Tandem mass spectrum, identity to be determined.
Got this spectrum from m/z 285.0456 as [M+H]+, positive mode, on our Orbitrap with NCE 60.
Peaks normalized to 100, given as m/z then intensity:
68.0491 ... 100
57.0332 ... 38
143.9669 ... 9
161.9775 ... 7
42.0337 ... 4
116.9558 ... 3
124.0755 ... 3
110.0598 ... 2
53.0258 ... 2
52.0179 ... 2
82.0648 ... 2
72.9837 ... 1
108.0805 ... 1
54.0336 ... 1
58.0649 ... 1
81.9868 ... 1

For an [M+H]+ ion, the uncharged species has mass 285.0456 - 1.0073 = 284.0383 Da.
Mass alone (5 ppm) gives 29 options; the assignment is C12H13ClN2O2S, error -1.1 ppm, RDBE 7.
Observed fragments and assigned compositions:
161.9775 C5H5ClNOS+, loss of C7H9NO
143.9669 C5H3ClNS+, loss of C7H11NO2
124.0755 C7H10NO+, loss of C5H4ClNOS
68.0491 C4H6N+, loss of C8H8ClNO2S
Q: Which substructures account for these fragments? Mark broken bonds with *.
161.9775 *[S+]([O-])c1ncccc1Cl
143.9669 *[S+](*)c1ncccc1Cl
124.0755 *Cc1c(C)noc1CC
Answer: C12H13ClN2O2S, CCc1onc(C)c1C[S+]([O-])c1ncccc1Cl
Chiral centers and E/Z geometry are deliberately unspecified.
